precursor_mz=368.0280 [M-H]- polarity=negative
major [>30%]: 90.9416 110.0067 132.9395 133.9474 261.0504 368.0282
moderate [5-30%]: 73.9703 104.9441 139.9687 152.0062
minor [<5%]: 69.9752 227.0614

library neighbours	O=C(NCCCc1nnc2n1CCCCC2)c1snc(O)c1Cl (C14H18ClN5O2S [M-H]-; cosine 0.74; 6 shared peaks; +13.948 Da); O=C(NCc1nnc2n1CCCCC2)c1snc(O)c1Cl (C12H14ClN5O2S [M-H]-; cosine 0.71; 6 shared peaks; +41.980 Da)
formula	C15H13ClFN3O3S
smiles	O=C(NC1CCN(Cc2ccc(F)cc2)C1=O)c1snc(O)c1Cl
instrument	Bruker timsTOF Pro 2
collision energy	40 eV
ccs	189.3
